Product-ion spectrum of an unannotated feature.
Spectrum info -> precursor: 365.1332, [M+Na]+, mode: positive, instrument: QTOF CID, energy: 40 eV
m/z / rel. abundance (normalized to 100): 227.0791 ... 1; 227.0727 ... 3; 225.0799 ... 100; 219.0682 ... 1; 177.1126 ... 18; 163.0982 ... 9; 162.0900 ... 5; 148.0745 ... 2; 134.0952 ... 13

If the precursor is [M+Na]+, then M = 365.1332 - 22.9892 = 342.1440 Da.
formula_candidates=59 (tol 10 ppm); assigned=C16H26N2O2S2; error=+1.2 ppm; rdbe=5
Explained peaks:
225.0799 C9H16NNaO2S+, loss of C7H10NS
177.1126 C9H16NNaO+, loss of C7H10NOS2
162.0900 C8H13NNaO+, loss of C8H13NOS2
134.0952 C7H13NNa+, loss of C9H13NO2S2
Fragment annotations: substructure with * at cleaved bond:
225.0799 *S(=O)CC(=O)NC1CCC(C)CC1
177.1126 *CC(=O)NC1CCC(C)CC1
162.0900 *C(=O)NC1CCC(C)CC1
134.0952 *NC1CCC(C)CC1
Match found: C16H26N2O2S2 / CC1CCC(NC(=O)CS(=O)Cc2csc(C(C)C)n2)CC1
